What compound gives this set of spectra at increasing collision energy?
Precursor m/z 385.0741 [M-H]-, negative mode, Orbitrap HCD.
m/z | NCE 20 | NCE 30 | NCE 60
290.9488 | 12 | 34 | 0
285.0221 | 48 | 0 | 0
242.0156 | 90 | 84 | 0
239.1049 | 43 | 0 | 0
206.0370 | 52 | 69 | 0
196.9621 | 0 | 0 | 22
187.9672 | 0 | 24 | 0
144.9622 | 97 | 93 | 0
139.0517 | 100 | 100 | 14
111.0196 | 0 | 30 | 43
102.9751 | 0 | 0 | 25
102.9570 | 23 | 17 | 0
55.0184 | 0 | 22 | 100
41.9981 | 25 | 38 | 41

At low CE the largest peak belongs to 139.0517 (C6H7N2O2-); by high CE, 55.0184 (C3H3O-) is largest.
FORMULA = C17H20Cl2N2O4
SMILES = COC(=O)C(C)CNC(=O)C1CCCN1C(=O)c1cc(Cl)cc(Cl)c1
